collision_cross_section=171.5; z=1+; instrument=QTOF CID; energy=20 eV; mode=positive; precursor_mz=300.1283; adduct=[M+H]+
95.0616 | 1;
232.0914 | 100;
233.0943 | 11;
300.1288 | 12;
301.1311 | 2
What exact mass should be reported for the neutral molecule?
299.1205
Best-fit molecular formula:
C15H17N5S
Assign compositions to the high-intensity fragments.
232.0914 C12H14N3S+
Best-matching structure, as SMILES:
CCc1ccc(-c2nnc(SCCn3cccn3)[nH]2)cc1
